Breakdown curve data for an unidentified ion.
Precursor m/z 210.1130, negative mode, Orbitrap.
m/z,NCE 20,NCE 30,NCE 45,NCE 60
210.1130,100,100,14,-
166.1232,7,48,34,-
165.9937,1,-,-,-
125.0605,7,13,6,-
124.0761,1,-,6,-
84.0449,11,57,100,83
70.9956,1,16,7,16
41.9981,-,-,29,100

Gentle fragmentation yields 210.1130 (C11H16NO3-) as the main ion, while stronger fragmentation makes 41.9981 (CNO-) the main ion.
- What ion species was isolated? [M-H]-
- Label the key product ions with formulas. 166.1232 C10H16NO-; 125.0605 C7H9O2-; 84.0449 C4H6NO-; 41.9981 CNO-
- Formula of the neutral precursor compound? C11H17NO3
- Write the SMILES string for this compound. C1(C(=O)O)CCC(NC(=O)C2CC2)CC1
